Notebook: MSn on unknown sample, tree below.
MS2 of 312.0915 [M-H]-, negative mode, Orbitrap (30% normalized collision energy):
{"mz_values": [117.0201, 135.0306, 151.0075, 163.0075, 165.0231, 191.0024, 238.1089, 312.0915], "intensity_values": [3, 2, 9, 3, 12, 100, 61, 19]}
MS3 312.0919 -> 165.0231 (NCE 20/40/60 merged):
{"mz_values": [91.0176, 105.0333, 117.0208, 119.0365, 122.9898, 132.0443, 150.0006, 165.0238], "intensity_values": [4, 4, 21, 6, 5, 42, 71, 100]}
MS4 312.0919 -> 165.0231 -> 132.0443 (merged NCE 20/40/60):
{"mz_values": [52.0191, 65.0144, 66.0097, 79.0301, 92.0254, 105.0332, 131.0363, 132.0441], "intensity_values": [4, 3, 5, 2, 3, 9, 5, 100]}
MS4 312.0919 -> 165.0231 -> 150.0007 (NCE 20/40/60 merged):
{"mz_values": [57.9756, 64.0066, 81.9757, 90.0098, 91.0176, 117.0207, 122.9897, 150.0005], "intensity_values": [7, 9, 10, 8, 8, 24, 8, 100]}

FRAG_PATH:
C15H14N5OS- -(C9H9NO)-> C6H5N4S- -(HS)-> C6H4N4-
C15H14N5OS- -(C9H9NO)-> C6H5N4S- -(CH3)-> C5H2N4S-
Provide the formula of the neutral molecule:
C15H15N5OS
Inferred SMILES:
Cc1cccc(C)c1NC(=O)CSc1ncnc2nc[nH]c12
